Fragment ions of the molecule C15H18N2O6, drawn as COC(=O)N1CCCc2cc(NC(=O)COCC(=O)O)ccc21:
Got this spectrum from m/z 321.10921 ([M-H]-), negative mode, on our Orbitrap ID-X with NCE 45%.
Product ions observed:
s over 30%: 205.09725 [C11H13N2O2-]; 277.11824 [C14H17N2O4-]; 218.10502; 173.07111 [C10H9N2O-]; 263.10265 [C13H15N2O4-]; 71.01318 [C3H3O2-] | m 5 to 30%: 72.99248 [C2HO3-]; 217.09780 [C12H13N2O2-]; 261.08696 [C13H13N2O4-]; 59.01314 [C2H3O2-]; 41.00274 [C2HO-]; 146.08363
